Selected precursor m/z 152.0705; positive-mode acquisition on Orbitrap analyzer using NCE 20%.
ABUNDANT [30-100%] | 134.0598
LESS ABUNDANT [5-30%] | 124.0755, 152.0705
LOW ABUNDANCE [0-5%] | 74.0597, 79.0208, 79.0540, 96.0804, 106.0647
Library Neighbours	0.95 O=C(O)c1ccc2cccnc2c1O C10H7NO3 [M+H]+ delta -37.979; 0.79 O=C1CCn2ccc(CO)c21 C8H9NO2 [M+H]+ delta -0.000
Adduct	[M+H-H2O]+
Formula	C8H11NO3
Fragments	134.0598 C8H8NO+, 124.0755 C7H10NO+
Neutral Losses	H2O (water) to 134.0598; CO (carbon monoxide) to 124.0755
Class	Pyridines and derivatives / Pyridoxines
Smiles	C(O)c1cnc(C)c(O)c1CO
Name	pyridoxine
